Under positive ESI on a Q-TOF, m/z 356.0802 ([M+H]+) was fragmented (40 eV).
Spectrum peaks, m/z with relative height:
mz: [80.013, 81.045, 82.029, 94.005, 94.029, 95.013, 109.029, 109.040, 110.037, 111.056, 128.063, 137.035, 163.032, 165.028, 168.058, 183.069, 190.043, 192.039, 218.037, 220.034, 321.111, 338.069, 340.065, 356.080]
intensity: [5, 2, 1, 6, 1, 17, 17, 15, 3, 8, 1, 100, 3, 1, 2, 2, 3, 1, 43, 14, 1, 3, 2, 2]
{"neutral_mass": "355.0724", "precursor_ion": "C18H15ClN3O3+", "fragments": "218.037 C12H9ClNO+; 137.035 C6H5N2O2+; 111.056 C5H7N2O+; 109.040 C5H5N2O+; 80.013 C4H2NO+", "formula": "C18H14ClN3O3", "rdbe": "13", "smiles": "Cn1nc(C(=O)Nc2ccc(Oc3ccccc3Cl)cc2)ccc1=O", "name": "N-[4-(2-chlorophenoxy)phenyl]-1-methyl-6-oxo-1,6-dihydropyridazine-3-carboxamide"}
